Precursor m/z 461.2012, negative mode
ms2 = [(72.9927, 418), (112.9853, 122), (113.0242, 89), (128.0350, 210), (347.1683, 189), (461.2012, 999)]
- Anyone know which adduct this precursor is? [M-H]-
- Which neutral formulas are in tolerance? C21H34O11 (-3.5 ppm), C24H35N2O3PS (-4.6 ppm), C16H31FN10OS2 (-5.0 ppm); 102 CHNOPSFCl formulas within 5 ppm
- Give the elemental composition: C21H34O11
- Annotate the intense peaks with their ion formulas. 113.0242 C5H5O3-
- Instrument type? Orbitrap ID-X
- CE: 20% (normalized)
